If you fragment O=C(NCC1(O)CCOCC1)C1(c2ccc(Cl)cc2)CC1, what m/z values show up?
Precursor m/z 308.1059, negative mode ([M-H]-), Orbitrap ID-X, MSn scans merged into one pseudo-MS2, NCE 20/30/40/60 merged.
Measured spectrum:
41.9981 33
156.0662 11
163.0210 2 C9H6ClN-
178.0443 13 C10H9ClN-
308.1061 100
